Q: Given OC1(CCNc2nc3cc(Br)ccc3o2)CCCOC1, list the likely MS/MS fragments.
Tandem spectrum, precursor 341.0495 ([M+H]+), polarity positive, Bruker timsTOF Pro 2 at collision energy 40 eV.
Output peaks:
mass:77.038, intensity:7, annotation:C6H5+
mass:83.087, intensity:18, annotation:C6H11+
mass:91.054, intensity:30, annotation:C7H7+
mass:93.070, intensity:30, annotation:C7H9+
mass:111.082, intensity:17, annotation:C7H11O+
mass:123.067, intensity:6
mass:146.047, intensity:6, annotation:C8H6N2O+
mass:169.961, intensity:4, annotation:C6H5BrN+
mass:197.955, intensity:5, annotation:C7H5BrNO+
mass:212.966, intensity:25, annotation:C7H6BrN2O+
mass:224.967, intensity:100, annotation:C8H6BrN2O+
mass:226.968, intensity:7
mass:276.999, intensity:6, annotation:C12H10BrN2O+
mass:323.039, intensity:10, annotation:C14H16BrN2O2+
